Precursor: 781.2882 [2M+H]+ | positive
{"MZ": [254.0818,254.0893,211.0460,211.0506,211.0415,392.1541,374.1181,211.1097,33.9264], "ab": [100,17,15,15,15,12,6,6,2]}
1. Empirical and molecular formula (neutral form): C20H23FN2O3S
2. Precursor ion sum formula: C40H47F2N4O6S2+
3. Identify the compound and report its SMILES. Cc1cc(S(C)(=O)=O)cc(C(=O)N2CCNCC2c2cccc(F)c2)c1C
4. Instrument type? Bruker timsTOF Pro 2
5. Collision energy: 60 eV
6. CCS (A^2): 271.3
